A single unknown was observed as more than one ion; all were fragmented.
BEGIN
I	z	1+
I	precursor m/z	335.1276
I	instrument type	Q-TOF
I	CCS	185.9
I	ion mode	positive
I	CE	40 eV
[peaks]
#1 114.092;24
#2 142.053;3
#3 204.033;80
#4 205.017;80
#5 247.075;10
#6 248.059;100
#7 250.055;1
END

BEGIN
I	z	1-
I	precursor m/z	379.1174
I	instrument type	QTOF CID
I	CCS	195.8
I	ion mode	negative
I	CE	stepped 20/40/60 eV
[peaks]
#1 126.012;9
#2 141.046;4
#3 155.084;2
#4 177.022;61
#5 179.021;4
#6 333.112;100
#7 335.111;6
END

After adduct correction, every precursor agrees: 334.1203 from 335.1276 as [M+H]+, 334.1192 from 379.1174 as [M+HCOO]-.
Q: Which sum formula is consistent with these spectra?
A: C16H19ClN4O2
Q: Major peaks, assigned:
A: from the [M+HCOO]- precursor, 333.112 C16H18ClN4O2-; 177.022 C9H6ClN2-; 141.046 C9H5N2-
Q: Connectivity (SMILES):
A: CC(C)C(=O)NCCNC(=O)c1ccn(-c2cccc(Cl)c2)n1
